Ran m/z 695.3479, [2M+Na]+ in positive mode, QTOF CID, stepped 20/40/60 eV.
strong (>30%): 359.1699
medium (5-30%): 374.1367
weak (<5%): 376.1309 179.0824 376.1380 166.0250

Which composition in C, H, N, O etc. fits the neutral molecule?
C16H24N4O4
Structure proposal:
COCCN1CC(C(=O)N2CCC(c3noc(C)n3)CC2)CC1=O
